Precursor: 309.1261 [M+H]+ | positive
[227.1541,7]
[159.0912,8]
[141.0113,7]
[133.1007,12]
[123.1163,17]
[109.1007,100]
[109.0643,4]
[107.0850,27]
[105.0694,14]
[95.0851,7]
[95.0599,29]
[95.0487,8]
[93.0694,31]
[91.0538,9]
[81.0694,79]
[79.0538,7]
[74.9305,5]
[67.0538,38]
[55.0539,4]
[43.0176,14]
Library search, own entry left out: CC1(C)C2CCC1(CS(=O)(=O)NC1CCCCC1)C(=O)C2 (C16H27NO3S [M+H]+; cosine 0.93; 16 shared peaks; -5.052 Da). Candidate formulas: C16H13FN6 (+0.8 ppm), C15H20N2O3S (-2.1 ppm), C8H17FN8O2S (+2.9 ppm), C15H23ClF2S (+3.6 ppm), C15H17F5O (-3.7 ppm); 20 CHNOPSFCl formulas within 5 ppm. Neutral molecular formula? C15H20N2O3S. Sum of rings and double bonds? 7. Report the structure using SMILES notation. CC1(C)C2CCC1(CS(=O)(=O)Nc1ccccn1)C(=O)C2. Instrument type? Orbitrap ID-X. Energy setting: NCE 60%.
